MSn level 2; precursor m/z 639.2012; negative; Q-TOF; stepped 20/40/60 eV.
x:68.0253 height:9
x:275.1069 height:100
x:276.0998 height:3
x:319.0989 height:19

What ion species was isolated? [2M-H]-
Which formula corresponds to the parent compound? C15H17ClN4O2
Rings/DBs: 9
Enter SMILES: c1cc(Cl)cc(C(C(=O)O)N2CCCC(n3cncn3)C2)c1
